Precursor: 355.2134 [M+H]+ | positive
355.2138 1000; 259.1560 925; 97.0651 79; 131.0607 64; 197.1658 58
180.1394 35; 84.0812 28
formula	C20H26N4O2
precursor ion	C20H27N4O2+
fragments	259.1560 C14H19N4O+, 197.1658 C11H21N2O+, 180.1394 C11H18NO+, 131.0607 C8H7N2+, 97.0651 C6H9O+
diagnostic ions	84.0812 = tetrahydropyridinium (piperidine type)
smiles	n1cc(CC(=O)NC2CCN(C(=O)C3CC3CC)CC2)c2ccccn12
instrument	Bruker timsTOF Pro 2
collision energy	20 eV
ccs	181.3
